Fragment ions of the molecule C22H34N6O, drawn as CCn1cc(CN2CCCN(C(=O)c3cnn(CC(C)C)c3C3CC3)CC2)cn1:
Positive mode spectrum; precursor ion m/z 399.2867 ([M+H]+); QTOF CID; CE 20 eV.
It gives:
strong (>30%): 399.288 [C22H35N6O+] 109.076 [C6H9N2+]
medium (5-30%): 289.203 [C16H25N4O+] 191.119 [C11H15N2O+]
weak (<5%): 273.208 [C16H25N4+] 81.045 [C4H5N2+]
CCS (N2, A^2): 202.1
